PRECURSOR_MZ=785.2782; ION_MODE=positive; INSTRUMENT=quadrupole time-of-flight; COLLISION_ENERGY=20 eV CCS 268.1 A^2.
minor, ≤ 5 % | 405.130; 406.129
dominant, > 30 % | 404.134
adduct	[2M+Na]+
neutral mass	381.1437
formula	C19H19N5O4
